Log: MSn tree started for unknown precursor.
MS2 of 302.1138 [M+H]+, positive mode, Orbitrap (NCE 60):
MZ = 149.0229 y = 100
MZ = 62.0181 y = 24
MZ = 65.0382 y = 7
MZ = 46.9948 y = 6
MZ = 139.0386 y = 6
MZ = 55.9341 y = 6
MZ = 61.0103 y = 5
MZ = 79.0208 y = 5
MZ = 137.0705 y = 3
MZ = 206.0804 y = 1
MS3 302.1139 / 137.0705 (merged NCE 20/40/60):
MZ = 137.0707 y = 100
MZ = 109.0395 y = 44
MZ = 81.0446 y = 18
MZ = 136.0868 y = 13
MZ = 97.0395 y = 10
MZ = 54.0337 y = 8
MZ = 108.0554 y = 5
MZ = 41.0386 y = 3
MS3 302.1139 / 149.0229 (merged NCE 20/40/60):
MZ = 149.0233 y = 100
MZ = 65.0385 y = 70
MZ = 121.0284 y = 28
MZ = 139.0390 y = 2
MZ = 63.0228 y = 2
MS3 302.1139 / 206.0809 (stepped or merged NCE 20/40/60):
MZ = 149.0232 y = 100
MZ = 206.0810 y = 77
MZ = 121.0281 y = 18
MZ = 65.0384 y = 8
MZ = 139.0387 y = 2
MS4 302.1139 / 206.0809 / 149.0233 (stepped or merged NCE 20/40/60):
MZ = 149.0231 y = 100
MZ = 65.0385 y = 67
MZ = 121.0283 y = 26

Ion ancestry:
C15H16N3O4+, minus C8H7NO3 gives C7H9N2O+
C15H16N3O4+, minus C7H11N3O gives C8H5O3+
C15H16N3O4+, minus C4H4N2O gives C11H12NO3+, minus C3H7N gives C8H5O3+
Question: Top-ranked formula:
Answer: C15H15N3O4
Question: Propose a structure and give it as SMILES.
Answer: C(CCNC(=O)c1ccc2c(c1)OCO2)n1ncccc1=O
